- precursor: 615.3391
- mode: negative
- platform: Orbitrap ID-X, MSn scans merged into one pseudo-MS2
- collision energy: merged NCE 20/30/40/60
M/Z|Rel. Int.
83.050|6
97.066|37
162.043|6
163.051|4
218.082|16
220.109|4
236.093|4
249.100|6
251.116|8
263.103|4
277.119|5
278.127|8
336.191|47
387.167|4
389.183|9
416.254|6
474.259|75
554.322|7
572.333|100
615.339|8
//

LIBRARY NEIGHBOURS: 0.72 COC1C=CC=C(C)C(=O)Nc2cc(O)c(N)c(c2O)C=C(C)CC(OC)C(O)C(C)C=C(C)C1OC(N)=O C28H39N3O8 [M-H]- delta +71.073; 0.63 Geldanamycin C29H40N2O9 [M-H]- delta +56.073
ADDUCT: [M-H]-
NEUTRAL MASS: 616.3472
FORMULA: C32H48N4O8
FRAGMENTS: 572.333 C31H46N3O7-, 554.322 C31H44N3O6-
RDBE: 11
CLASS: Macrolactams
NAME: alvespimycin
SMILES: O=C1C2=CC(=O)C(NCCN(C)C)=C1CC(C)CC(OC)C(O)C(C)C=C(C)C(OC(N)=O)C(OC)C=CC=C(C)C(=O)N2
REPORTED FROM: Trichosanthes kirilowii, Cullen corylifolium
